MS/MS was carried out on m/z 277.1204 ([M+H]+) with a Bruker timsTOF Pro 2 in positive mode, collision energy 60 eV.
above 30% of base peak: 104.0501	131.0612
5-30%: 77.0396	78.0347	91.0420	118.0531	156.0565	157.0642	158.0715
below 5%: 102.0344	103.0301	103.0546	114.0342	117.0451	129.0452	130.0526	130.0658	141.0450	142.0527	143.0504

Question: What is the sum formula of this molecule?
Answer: C15H12N6
Question: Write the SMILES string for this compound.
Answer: N#Cc1cccnc1NCc1cccnc1-n1cccn1
